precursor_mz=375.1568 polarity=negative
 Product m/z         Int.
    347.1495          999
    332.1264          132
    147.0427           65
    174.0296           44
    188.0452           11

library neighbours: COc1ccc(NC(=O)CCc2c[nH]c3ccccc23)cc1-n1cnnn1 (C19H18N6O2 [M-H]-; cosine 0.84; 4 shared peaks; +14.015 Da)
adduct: [M-H]-
formula: C20H20N6O2
precursor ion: C20H19N6O2-
rdbe: 14
groups: amide; methoxy; benzene ring; indole
smiles: COc1ccc(NC(=O)CCCc2c[nH]c3ccccc23)cc1-n1cnnn1
name: 4-(1H-indol-3-yl)-N-[4-methoxy-3-(1H-tetrazol-1-yl)phenyl]butanamide
instrument: Orbitrap ID-X
collision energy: 15% (normalized)
